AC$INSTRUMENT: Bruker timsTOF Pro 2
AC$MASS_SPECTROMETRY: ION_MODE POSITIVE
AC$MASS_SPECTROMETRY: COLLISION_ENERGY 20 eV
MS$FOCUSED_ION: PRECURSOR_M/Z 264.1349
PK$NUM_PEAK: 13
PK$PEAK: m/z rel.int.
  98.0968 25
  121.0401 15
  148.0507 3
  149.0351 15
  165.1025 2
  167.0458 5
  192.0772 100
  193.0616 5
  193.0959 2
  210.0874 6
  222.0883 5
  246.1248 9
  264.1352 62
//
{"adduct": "[M+H]+", "precursor_ion": "C13H18N3O3+", "formula": "C13H17N3O3", "rdbe": "7", "smiles": "CCC1CN(C(=O)c2ccc(C(N)=O)cn2)CCO1", "name": "6-(2-ethylmorpholine-4-carbonyl)pyridine-3-carboxamide"}
